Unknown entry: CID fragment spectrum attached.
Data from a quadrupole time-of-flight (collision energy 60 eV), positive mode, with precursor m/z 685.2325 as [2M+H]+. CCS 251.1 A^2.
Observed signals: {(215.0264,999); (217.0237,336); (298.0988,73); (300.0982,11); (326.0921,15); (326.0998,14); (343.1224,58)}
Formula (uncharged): C19H19ClN2O2. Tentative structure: NC(=O)C1CCN(C(=O)c2cc(-c3ccccc3)ccc2Cl)CC1. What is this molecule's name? 1-{4-chloro-[1,1'-biphenyl]-3-carbonyl}piperidine-4-carboxamide.
